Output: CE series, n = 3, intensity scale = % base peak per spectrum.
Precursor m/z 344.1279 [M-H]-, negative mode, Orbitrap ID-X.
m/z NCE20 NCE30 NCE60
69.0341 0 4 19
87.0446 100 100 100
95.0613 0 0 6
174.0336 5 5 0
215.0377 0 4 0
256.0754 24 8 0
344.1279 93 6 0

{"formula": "C14H23N3O5S", "smiles": "CCn1cc(S(=O)(=O)N2CCC(O)(C(C)(C)C(=O)O)CC2)cn1"}
